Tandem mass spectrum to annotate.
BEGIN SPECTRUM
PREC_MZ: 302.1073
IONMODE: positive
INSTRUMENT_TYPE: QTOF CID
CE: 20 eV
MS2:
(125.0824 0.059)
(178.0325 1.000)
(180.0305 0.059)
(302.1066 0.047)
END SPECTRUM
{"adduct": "[M+H]+", "neutral_mass": "301.0997", "precursor_ion": "C14H16N5OS+", "fragments": "178.0325 C9H8NOS+, 125.0824 C5H9N4+", "formula": "C14H15N5OS", "rdbe": "10", "groups": "tertiary amine; thiophene", "smiles": "Cc1oc(-c2ccsc2)nc1CN1CCn2ncnc2C1"}
